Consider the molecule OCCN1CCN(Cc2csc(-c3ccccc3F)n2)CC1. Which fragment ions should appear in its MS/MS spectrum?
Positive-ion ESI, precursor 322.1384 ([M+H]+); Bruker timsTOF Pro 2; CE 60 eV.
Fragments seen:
70.065 4
70.995 39
83.060 11
84.068 11
97.077 13
99.092 18
100.077 10
102.034 18
122.041 100
148.059 3
180.028 8
192.028 22
194.044 3
